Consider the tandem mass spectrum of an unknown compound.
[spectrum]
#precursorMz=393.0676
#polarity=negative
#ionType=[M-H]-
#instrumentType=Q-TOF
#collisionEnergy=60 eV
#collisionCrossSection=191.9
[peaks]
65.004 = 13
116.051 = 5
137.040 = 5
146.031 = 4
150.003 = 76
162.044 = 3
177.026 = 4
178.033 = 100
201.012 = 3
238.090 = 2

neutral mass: 394.0754
precursor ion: C18H18ClN2O4S-
fragments: 178.033 C9H8NOS-; 65.004 C4HO-
formula: C18H19ClN2O4S
rdbe: 10
groups: amide; morpholine; furan; thiophene; aryl chloride
smiles: c1cc(C(=O)Nc2sc3c(c2C(=O)N2CCOCC2)CCCC3)oc1Cl
